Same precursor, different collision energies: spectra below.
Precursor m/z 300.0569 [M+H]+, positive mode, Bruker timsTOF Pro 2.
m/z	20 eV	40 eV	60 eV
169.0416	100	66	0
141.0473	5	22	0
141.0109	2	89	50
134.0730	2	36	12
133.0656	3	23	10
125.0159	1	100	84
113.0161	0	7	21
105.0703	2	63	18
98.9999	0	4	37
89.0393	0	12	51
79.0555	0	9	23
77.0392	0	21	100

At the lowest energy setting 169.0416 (C9H10ClO+) is the base peak; at the highest, 77.0392 (C6H5+) is.
{"formula": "C12H14ClN3O2S", "smiles": "n1cn(Cc2c(Cl)cccc2OCC)c(S(C)=O)n1", "name": "4-[(2-chloro-6-ethoxyphenyl)methyl]-3-methanesulfinyl-4H-1,2,4-triazole"}
